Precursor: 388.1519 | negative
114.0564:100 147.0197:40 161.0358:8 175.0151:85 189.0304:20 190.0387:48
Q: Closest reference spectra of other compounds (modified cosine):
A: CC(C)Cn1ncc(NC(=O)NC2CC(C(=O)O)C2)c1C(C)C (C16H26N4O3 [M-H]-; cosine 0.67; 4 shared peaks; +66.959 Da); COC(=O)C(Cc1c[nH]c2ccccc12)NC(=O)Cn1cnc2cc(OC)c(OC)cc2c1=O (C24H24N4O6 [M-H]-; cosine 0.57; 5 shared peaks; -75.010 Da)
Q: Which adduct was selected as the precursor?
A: [M-H]-
Q: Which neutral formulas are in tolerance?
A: C19H23N3O6 (+1.3 ppm), C12H29ClFN7S2 (-1.7 ppm), C28H20FN (+3.1 ppm), C11H24FN5O9 (+8.7 ppm); 100 CHNOPSFCl formulas within 10 ppm
Q: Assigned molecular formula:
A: C19H23N3O6
Q: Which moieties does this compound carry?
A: carboxylic acid, amide, methoxy, benzene ring, pyrrolidine, pyrimidine
Q: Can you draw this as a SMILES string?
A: COc1cc2ncn(CCCC(=O)N3CCCC3C(=O)O)c(=O)c2cc1OC
Q: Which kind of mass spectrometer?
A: Bruker timsTOF Pro 2
Q: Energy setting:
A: 60 eV
Q: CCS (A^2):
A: 199.9
